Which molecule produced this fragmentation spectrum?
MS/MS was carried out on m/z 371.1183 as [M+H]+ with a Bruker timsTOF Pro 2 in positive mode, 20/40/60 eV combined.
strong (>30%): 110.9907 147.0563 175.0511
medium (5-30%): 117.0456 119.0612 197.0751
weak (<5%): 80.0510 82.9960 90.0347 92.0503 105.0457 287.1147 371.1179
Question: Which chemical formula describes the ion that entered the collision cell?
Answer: C18H19N4O3S+
Question: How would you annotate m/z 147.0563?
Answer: C8H7N2O+
Question: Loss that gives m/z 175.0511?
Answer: C9H12N2OS
Question: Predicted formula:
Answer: C18H18N4O3S
Question: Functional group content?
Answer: amide, nitrile, pyridine, piperazine, thiophene
Question: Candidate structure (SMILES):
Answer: Cc1ccn(CC(=O)N2CCN(C(=O)c3cccs3)CC2)c(=O)c1C#N
